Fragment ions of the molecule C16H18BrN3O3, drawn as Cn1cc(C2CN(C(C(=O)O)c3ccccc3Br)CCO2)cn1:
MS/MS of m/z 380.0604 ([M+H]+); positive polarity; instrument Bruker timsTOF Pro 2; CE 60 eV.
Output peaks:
mz:78.0469, relInt:12; mz:80.0507, relInt:5; mz:82.0533, relInt:2; mz:83.0610, relInt:4; mz:95.0612, relInt:10; mz:96.0692, relInt:3; mz:104.0631, relInt:2; mz:106.0421, relInt:8; mz:107.0610, relInt:13; mz:108.0698, relInt:2; mz:109.0765, relInt:18; mz:119.0603, relInt:4; mz:120.0557, relInt:2; mz:121.0646, relInt:4; mz:123.0798, relInt:11; mz:124.0872, relInt:3; mz:125.0713, relInt:4; mz:126.0768, relInt:3; mz:134.0369, relInt:100; mz:136.0877, relInt:36.
